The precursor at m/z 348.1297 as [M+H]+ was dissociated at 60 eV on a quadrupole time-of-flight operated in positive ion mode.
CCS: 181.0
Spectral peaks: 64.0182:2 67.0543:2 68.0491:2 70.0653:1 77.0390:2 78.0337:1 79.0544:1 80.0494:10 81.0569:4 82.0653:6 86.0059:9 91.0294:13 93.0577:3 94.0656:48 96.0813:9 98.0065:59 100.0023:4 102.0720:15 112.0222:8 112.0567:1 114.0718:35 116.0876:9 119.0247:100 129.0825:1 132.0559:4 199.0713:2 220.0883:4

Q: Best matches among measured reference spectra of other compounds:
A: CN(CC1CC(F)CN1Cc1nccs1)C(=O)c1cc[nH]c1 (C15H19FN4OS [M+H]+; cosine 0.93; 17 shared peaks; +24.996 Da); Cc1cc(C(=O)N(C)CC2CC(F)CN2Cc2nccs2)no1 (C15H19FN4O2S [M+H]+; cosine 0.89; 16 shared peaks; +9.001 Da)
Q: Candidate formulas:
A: C10H26ClN5O2S2 (+2.2 ppm), C16H18FN5OS (+2.3 ppm), C12H26FNO5S2 (-3.5 ppm); 68 CHNOPSFCl formulas within 10 ppm
Q: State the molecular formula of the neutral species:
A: C16H18FN5OS
Q: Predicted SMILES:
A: FC1CC(CN(C)C(=O)c2c[nH]c(C#N)c2)N(Cc2nccs2)C1
